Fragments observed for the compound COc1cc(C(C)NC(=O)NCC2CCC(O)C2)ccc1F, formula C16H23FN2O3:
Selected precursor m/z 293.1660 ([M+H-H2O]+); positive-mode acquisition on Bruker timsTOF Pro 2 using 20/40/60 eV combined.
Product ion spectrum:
30-100%: [138.048 153.071]
5-30%: [77.039 98.097 103.055 109.045 137.039 141.103 293.166]
0-5%: [79.054 81.070 90.047 97.044 101.039 110.053 121.046 150.092 200.069]
CCS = 169.2
